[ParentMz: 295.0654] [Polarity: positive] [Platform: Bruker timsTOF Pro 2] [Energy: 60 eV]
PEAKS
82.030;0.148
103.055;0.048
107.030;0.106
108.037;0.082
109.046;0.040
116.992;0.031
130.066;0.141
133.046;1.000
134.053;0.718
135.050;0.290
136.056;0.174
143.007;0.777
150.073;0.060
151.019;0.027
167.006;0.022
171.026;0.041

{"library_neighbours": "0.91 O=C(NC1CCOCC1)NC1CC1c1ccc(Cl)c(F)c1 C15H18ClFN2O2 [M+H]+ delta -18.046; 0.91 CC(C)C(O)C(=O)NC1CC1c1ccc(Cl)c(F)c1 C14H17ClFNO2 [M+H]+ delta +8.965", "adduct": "[M+H]+", "neutral_mass": "294.0571", "candidate_formulas": "C14H12ClFN2O2 (+3.4 ppm), C9H17F3O3S2 (+3.4 ppm), C13H12FN2O3P (+4.0 ppm), C8H13F3O8 (+6.4 ppm), C12H20ClO2PS (-9.8 ppm); 59 CHNOPSFCl formulas within 10 ppm", "formula": "C14H12ClFN2O2", "precursor_ion": "C14H13ClFN2O2+", "fragments": "143.007 C7H5ClF+; 134.053 C9H7F+; 133.046 C9H6F+", "diagnostic_ions": "109.046 = fluorobenzyl", "smiles": "O=C(Cc1ccon1)NC1CC1c1c(F)cccc1Cl"}
